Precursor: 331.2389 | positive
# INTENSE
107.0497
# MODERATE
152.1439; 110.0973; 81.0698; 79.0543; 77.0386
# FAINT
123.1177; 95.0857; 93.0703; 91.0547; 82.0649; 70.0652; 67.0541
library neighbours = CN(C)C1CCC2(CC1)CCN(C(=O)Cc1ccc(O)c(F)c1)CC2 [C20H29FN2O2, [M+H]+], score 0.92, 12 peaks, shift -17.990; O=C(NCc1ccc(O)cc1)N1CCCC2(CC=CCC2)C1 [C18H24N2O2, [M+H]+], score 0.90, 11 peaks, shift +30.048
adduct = [M+H]+
neutral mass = 330.2307
formula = C20H30N2O2
fragments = 107.0497 C7H7O+, 81.0698 C6H9+, 77.0386 C6H5+
groups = amide; phenol; tertiary amine; benzene ring; piperidine
smiles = CN(C)C1CCC2(CC1)CCN(C(=O)Cc1ccc(O)cc1)CC2
instrument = Bruker timsTOF Pro 2
collision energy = 60 eV
ccs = 183.0
